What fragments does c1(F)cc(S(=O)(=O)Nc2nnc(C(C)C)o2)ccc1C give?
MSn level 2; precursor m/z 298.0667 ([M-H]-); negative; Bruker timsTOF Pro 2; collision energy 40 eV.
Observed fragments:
[213.0141,100]; [173.0082,17] C7H6FO2S-; [149.0520,14]; [125.0406,3]; [109.0461,29] C7H6F-; [103.9687,5]; [89.0400,3] C7H5-
CCS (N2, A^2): 167.7
